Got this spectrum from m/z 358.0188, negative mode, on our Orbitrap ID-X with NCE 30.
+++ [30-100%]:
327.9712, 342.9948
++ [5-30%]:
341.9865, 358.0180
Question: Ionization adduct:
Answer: [M-H]-
Question: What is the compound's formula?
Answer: C16H14BrN3O2
Question: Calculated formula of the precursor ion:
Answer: C16H13BrN3O2-
Question: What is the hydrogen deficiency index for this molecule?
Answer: 11
Question: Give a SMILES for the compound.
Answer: COc1cc2ncnc(Nc3cccc(Br)c3)c2cc1OC
